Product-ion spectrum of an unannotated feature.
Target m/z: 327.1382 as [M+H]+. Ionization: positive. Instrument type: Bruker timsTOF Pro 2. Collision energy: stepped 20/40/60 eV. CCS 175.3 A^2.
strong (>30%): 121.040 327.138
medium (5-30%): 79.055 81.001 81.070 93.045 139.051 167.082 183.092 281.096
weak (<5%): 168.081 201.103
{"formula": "C15H22N2O4S", "smiles": "CCOC(=O)c1cccnc1NC1CCC(S(C)(=O)=O)CC1"}
